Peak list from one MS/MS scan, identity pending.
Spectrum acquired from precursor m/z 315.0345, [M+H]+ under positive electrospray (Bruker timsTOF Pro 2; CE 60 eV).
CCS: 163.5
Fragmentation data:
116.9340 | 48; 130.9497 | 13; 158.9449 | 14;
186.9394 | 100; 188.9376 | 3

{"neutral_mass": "314.0266", "fragments": "186.9394 C6H4BrO2+, 158.9449 C5H4BrO+, 116.9340 C3H2Br+", "formula": "C12H15BrN2O3", "groups": "amide; secondary amine; morpholine; pyrrolidine; furan; aryl bromide", "smiles": "Cc1oc(Br)cc1C(=O)N1CCOC2CNCC21"}
